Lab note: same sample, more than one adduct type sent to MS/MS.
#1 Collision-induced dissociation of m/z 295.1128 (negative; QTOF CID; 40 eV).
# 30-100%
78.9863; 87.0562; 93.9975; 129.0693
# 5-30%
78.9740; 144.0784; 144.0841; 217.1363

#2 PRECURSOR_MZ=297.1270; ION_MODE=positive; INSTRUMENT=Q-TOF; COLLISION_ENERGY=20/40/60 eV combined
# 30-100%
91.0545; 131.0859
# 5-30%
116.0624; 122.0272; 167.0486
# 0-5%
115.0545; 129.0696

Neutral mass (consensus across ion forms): 296.1201 from 295.1128 as [M-H]-; 296.1197 from 297.1270 as [M+H]+
Elemental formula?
C14H20N2O3S
Identify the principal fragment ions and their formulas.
from the [M-H]- precursor, 217.1363 C13H17N2O-, 129.0693 C10H9-, 93.9975 CH4NO2S-, 87.0562 C3H7N2O-, 78.9863 CH3O2S-
Write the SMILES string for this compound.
C1c2ccccc2C(NC(=O)C(C)NS(C)(=O)=O)C1C
